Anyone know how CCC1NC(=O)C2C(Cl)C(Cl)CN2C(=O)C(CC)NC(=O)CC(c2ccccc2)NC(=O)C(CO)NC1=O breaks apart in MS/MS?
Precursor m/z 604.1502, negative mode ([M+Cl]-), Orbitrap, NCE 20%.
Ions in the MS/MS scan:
high, above 30% of base peak: 532.1952 [C25H31ClN5O6-]	496.2199 [C25H30N5O6-]	281.1244	568.1748 [C25H32Cl2N5O6-]
